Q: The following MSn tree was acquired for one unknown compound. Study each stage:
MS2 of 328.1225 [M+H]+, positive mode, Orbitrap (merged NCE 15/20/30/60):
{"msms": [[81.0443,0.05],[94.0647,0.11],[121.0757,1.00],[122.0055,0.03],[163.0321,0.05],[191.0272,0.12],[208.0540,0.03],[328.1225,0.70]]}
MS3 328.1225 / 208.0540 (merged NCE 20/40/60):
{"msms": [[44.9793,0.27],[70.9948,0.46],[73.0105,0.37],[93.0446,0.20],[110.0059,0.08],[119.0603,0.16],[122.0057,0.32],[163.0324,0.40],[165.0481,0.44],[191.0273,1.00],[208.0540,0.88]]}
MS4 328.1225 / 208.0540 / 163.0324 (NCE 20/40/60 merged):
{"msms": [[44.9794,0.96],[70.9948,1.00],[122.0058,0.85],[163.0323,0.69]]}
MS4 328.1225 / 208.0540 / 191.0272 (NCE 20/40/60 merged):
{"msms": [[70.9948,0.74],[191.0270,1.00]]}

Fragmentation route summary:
C16H18N5OS+, minus C7H8N2 gives C9H10N3OS+, minus CH3NO gives C8H7N2S+
C16H18N5OS+, minus C7H8N2 gives C9H10N3OS+, minus H3N gives C9H7N2OS+
Question: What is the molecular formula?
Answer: C16H17N5OS
Question: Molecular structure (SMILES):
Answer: Cc1nc(-n2cccc2)sc1C(=O)NC1CCn2nccc2C1
